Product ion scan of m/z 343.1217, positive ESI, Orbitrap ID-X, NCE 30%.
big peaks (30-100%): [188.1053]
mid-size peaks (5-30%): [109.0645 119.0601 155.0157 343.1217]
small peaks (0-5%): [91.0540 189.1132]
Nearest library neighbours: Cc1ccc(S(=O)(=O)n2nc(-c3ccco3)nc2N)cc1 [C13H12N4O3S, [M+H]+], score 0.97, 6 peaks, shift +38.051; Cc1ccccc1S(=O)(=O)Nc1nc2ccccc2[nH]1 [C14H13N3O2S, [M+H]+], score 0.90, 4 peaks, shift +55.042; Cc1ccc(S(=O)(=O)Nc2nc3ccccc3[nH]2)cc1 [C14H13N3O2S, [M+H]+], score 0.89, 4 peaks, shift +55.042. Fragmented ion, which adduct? [M+H]+. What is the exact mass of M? 342.1150. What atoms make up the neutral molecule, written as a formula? C17H18N4O2S. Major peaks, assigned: 188.1053 C10H12N4+, 155.0157 C7H7O2S+, 91.0540 C7H7+. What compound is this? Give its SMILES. Cc1ccc(S(=O)(=O)n2nc(-c3ccc(C)c(C)c3)nc2N)cc1. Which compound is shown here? 3-(3,4-DIMETHYLPHENYL)-1-(4-METHYLBENZENESULFONYL)-1H-1,2,4-TRIAZOL-5-AMINE.
